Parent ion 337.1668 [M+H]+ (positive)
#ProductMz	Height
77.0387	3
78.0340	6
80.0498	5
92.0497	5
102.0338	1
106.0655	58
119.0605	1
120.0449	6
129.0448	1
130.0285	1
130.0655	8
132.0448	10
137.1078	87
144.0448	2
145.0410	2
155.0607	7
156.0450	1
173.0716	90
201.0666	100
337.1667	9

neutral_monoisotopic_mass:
336.1586
Give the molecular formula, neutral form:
C19H20N4O2
Peak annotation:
201.0666 C11H9N2O2+, 173.0716 C10H9N2O+, 137.1078 C8H13N2+, 132.0448 C8H6NO+, 106.0655 C7H8N+
What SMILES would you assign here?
C(Cc1nc2ccccc2c(=O)[nH]1)C(=O)N(C)C(C)c1ccccn1
MS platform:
Bruker timsTOF Pro 2
Which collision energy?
stepped 20/40/60 eV
CCS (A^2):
176.6
